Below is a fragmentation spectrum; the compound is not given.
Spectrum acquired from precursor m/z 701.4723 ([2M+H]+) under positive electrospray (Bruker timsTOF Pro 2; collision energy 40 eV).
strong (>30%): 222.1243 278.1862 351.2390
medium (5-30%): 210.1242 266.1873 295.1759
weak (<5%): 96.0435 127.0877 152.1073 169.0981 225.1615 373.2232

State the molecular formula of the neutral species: C18H30N4O3. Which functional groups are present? amide, lactam, methoxy, pyrazole. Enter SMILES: CCC(=O)NCC1CC(=O)N(C(C)(C)C)C1c1cnn(CCOC)c1. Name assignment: N-{[(2R,3S)-1-tert-butyl-2-[1-(2-methoxyethyl)-1H-pyrazol-4-yl]-5-oxopyrrolidin-3-yl]methyl}propanamide.
